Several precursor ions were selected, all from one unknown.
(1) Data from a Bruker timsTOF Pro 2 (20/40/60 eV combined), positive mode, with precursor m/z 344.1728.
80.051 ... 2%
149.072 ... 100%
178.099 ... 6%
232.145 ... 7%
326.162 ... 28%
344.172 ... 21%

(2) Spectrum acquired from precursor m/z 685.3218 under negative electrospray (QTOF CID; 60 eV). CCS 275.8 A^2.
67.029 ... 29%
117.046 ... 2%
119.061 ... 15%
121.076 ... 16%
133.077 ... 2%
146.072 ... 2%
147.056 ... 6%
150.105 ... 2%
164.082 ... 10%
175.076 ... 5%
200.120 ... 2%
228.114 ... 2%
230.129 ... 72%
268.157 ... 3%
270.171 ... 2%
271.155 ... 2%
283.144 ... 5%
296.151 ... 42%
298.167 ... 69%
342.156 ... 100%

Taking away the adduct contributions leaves 343.1655 from 344.1728 as [M+H]+, 343.1645 from 685.3218 as [2M-H]-.
FORMULA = C17H21N5O3
FRAGMENTS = from the [M+H]+ precursor, 326.162 C17H20N5O2+, 232.145 C13H18N3O+, 178.099 C9H12N3O+, 149.072 C8H9N2O+
SMILES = c1c(C(=O)N2CCC(n3cc(C(=O)O)cn3)CC2)nn(C)c1C1CC1
